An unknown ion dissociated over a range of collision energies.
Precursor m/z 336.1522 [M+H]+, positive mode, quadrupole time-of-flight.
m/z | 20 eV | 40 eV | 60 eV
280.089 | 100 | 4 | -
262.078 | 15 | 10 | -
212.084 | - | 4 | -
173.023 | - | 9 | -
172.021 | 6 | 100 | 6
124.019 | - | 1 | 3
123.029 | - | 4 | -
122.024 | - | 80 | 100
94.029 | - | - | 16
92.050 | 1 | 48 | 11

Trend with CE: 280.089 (C13H12F2N3O2+) dominant early, 122.024 (C6H4NO2+) dominant late.
Major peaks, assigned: 280.089 C13H12F2N3O2+; 172.021 C7H4F2NO2+; 122.024 C6H4NO2+; 92.050 C6H6N+. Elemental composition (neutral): C17H19F2N3O2. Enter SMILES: CC(C)(C)N(Cc1ccccn1)C(=O)c1ccc(OC(F)F)nc1.
